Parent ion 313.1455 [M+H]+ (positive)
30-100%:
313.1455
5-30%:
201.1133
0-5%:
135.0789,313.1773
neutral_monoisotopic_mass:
312.1386
So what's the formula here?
C17H17FN4O
Which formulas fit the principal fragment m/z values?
201.1133 C11H13N4+
Give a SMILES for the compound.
Fc1ccc(OCCNc2nccn3nc(C4CC4)cc23)cc1
Which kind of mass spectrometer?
Orbitrap ID-X
Energy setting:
NCE 20%
